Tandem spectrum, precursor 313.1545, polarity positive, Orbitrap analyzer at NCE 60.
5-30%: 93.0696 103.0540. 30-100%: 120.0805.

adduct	[M+H]+
formula	C18H20N2O3
diagnostic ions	120.0805 = phenylalanine immonium
class	Carboxylic acids and derivatives / Amino acids, peptides, and analogues
name	H-phe-phe-oh
smiles	NC(Cc1ccccc1)C(=O)NC(Cc1ccccc1)C(=O)O
